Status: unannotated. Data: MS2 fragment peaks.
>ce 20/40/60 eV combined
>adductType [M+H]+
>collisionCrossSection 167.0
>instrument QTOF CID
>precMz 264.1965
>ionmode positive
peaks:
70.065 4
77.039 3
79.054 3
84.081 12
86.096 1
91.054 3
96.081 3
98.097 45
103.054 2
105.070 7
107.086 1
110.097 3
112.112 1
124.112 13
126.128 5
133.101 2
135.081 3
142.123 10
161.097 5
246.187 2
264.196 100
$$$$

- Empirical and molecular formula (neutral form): C16H25NO2
- Functional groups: alcohol; tertiary amine; benzene ring; piperidine
- Structure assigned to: 1-(3,4-dimethylphenoxy)-3-(piperidin-1-yl)propan-2-ol
- Proposed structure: Cc1ccc(OCC(O)CN2CCCCC2)cc1C
